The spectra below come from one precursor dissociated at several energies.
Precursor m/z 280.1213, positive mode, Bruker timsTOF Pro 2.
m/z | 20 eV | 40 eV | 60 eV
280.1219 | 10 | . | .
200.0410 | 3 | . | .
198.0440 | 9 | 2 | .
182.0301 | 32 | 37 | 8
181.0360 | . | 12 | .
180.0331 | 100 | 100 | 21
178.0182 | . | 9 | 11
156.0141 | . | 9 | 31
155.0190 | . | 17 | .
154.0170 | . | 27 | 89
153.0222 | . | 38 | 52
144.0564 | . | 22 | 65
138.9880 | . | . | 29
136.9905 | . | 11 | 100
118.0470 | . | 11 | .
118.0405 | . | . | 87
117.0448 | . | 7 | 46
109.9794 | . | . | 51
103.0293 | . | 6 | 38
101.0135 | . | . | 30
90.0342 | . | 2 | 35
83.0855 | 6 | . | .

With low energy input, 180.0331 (C8H7ClN3+) is the prominent product ion; with high energy input, 136.9905 (C6H2ClN2+) is.
{"adduct": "[M+H]+", "fragments": "180.0331 C8H7ClN3+, 178.0182 C8H5ClN3+, 154.0170 C6H5ClN3+, 153.0222 C7H6ClN2+, 144.0564 C8H6N3+, 136.9905 C6H2ClN2+, 118.0405 C6H4N3+, 117.0448 C7H5N2+", "formula": "C14H18ClN3O", "name": "5-chloro-6-[3-(2-methylpropyl)morpholin-4-yl]pyridine-3-carbonitrile", "smiles": "CC(C)CC1COCCN1c1ncc(C#N)cc1Cl"}
